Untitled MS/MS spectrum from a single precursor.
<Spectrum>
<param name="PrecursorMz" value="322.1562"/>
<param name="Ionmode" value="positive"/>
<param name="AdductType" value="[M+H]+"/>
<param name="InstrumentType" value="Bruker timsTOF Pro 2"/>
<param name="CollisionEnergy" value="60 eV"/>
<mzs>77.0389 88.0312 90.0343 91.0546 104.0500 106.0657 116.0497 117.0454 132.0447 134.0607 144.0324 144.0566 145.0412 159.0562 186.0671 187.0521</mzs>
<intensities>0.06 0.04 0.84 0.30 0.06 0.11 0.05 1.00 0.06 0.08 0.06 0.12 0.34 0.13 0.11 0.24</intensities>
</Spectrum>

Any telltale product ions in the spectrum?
77.0389 = phenyl
What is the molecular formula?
C19H19N3O2
Q: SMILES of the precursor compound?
CCN(C(=O)c1cccc(-c2noc(C)n2)c1)c1ccccc1C
